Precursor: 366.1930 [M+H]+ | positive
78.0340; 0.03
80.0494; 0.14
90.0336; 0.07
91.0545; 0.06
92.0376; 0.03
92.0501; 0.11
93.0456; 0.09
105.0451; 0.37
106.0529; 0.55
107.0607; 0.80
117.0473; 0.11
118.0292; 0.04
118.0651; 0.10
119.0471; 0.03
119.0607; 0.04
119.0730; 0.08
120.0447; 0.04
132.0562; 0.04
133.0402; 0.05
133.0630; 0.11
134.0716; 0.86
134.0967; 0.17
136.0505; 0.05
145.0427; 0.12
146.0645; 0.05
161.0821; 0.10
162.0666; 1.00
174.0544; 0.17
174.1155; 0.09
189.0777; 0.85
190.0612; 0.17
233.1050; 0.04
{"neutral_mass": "365.1852", "candidate_formulas": "C14H28ClF4N3O (+0.1 ppm), C20H23N5O2 (+1.5 ppm), C19H27NO6 (+5.2 ppm), C10H26F3N7O2S (+10.0 ppm); 42 CHNOPSFCl formulas within 10 ppm", "formula": "C20H23N5O2", "fragments": "190.0612 C9H8N3O2+; 189.0777 C9H9N4O+; 162.0666 C8H8N3O+; 134.0967 C9H12N+; 134.0716 C7H8N3+; 118.0651 C8H8N+; 92.0501 C6H6N+; 80.0494 C5H6N+", "smiles": "c12nc(C)cc(C(=O)N3CCN(c4cccc(C)c4)CC3)c1c(=O)[nH]n2C", "instrument": "Bruker timsTOF Pro 2", "collision_energy": "60 eV", "ccs": "189.4"}
